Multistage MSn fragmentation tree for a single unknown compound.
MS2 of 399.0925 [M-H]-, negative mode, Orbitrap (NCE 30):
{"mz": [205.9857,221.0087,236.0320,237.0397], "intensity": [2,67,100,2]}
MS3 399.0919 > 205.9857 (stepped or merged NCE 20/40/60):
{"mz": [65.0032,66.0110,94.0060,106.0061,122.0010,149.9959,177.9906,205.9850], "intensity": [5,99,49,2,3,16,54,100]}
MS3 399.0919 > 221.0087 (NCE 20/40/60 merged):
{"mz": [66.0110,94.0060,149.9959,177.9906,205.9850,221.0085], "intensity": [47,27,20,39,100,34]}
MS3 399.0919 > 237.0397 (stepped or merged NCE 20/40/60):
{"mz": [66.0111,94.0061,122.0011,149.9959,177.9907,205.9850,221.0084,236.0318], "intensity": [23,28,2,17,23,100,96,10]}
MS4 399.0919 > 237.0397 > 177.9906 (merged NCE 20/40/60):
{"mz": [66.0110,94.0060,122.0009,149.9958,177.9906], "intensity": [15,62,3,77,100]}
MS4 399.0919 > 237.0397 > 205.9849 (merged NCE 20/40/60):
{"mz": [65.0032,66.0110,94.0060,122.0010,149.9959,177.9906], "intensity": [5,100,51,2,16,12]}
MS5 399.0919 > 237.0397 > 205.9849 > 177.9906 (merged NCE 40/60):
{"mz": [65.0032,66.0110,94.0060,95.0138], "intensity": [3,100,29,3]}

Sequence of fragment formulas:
C17H19O11- -(C7H14O5)-> C10H5O6-
C17H19O11- -(C6H10O5)-> C11H9O6- -(C2H7)-> C9H2O6- -(CO)-> C8H2O5-
1. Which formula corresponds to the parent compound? C17H20O11
2. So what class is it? Coumarins and derivatives / Coumarin glycosides
3. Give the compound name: 5-Hydroxyisofraxidin 7-beta-D-Glucoside
4. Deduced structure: COc1c(OC2OC(CO)C(O)C(O)C2O)c(OC)c2oc(=O)ccc2c1O
